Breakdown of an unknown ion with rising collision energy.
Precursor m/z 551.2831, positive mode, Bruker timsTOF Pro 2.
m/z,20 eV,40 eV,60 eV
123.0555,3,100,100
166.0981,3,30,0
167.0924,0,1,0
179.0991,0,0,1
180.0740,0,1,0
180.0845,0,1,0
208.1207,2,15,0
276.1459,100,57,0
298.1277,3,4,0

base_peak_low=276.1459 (C13H18N5O2+); base_peak_high=123.0555 (C6H7N2O+)
1. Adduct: [2M+H]+
2. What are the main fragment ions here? 276.1459 C13H18N5O2+; 208.1207 C9H14N5O+; 166.0981 C8H12N3O+; 123.0555 C6H7N2O+
3. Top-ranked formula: C13H17N5O2
4. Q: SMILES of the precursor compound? c1(C2CC2)nc(CN(C)C(=O)c2nn(C)cc2C)no1
5. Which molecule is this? N-[(5-cyclopropyl-1,2,4-oxadiazol-3-yl)methyl]-N,1,4-trimethyl-1H-pyrazole-3-carboxamide
